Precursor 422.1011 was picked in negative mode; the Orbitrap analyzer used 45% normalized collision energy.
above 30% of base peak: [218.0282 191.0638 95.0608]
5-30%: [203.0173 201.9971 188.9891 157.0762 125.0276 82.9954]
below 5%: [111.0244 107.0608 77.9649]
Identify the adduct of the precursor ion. [M-H]-. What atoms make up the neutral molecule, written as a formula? C19H22FN3O3S2. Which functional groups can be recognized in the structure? sulfonamide; benzene ring; thiophene; pyrazole; aryl fluoride. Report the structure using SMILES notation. N(CC(c1ccsc1)n1nc(C)cc1C)S(=O)(=O)c1ccc(OCC)c(F)c1.
